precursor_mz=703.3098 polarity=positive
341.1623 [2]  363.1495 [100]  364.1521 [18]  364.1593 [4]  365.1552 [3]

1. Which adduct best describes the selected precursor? [2M+Na]+
2. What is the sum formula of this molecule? C17H22F2N2O3
3. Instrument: Bruker timsTOF Pro 2
4. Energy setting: 20 eV
5. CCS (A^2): 274.2
